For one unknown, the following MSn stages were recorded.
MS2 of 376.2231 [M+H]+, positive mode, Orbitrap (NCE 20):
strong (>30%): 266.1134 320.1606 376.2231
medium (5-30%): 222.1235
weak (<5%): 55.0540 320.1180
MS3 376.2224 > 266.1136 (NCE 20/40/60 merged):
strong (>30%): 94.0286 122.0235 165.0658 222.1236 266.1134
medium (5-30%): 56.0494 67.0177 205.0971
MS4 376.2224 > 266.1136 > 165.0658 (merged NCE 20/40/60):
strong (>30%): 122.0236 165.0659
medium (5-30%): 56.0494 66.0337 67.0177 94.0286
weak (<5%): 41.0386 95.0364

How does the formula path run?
C20H30N3O4+ -(C8H14)-> C12H16N3O4+ -(C4H7NO2)-> C8H9N2O2+
1. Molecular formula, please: C20H29N3O4
2. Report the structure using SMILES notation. CC1CN(C(=O)OC(C)(C)C)CCN1C(=O)c1ccnc(OCC2CC2)c1
